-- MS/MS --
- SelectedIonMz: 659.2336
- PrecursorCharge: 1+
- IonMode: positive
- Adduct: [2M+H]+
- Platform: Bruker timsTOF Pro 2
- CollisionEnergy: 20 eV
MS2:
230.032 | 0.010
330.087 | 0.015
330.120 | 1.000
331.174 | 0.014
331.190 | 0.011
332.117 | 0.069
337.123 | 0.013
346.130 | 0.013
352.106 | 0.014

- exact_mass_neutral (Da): 329.1119
- Which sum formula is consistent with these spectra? C15H23NO3S2
- Give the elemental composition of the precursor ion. C30H47N2O6S4+
